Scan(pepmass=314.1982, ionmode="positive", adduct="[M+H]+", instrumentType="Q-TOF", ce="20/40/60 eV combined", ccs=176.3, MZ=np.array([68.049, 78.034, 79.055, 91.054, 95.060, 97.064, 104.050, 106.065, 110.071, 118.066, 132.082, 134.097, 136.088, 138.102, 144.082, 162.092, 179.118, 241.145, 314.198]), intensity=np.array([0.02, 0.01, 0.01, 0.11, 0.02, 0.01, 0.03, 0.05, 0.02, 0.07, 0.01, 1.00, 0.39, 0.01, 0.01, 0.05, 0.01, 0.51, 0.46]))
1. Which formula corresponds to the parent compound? C17H23N5O
2. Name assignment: N,N-dimethyl-2-({2-methyl-5H,6H,7H,8H-[1,2,4]triazolo[1,5-a]pyridin-6-yl}amino)-2-phenylacetamide
3. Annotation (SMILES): Cc1nc2n(n1)CC(NC(C(=O)N(C)C)c1ccccc1)CC2
